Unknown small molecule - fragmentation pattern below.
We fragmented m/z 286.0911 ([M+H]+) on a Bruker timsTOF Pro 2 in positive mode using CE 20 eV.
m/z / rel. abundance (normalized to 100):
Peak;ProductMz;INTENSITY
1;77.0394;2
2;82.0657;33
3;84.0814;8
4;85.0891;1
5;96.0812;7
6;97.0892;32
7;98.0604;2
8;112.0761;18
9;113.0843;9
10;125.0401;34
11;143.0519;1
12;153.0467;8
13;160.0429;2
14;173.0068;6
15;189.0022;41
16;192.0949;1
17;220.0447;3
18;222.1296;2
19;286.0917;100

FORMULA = C13H16FNO3S
NAME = 4-fluoro-3-methoxy-N-methyl-N-(2-methylbut-3-yn-2-yl)benzene-1-sulfonamide
SMILES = C#CC(C)(C)N(C)S(=O)(=O)c1ccc(F)c(OC)c1
